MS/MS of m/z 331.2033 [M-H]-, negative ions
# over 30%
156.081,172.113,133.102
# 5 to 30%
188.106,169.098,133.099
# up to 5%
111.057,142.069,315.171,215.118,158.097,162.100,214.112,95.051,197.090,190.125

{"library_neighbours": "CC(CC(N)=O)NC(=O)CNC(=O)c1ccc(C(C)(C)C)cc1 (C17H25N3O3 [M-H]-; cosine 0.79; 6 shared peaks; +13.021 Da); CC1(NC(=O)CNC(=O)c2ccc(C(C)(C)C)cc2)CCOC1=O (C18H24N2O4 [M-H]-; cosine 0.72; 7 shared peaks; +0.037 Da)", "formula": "C19H28N2O3", "smiles": "CC1(NC(=O)CNC(=O)c2ccc(C(C)(C)C)cc2)CCOCC1", "instrument": "Bruker timsTOF Pro 2", "collision_energy": "60 eV", "ccs": "191.4"}
